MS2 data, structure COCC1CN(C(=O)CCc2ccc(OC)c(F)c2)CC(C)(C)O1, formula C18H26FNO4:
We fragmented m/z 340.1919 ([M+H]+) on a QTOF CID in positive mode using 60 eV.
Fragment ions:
(139.056,100),
(105.034,13),
(77.039,10),
(96.038,7),
(84.081,5),
(109.045,5),
(138.048,4),
(124.032,3),
(128.108,3),
(91.055,2),
(153.071,2)
